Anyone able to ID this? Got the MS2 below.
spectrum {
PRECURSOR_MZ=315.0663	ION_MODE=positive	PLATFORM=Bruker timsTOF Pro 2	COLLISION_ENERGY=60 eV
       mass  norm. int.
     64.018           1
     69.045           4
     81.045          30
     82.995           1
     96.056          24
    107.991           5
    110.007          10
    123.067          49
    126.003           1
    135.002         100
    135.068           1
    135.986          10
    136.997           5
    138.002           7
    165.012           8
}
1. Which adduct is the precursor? [M+H]+
2. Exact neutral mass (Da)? 314.0586
3. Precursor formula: C13H11N6O2S+
4. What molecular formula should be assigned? C13H10N6O2S
5. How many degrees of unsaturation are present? 12
6. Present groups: thiophene, pyrazole, pyrimidine
7. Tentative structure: O=c1c2ccsc2ncn1Cc1nc(Cn2cccn2)no1
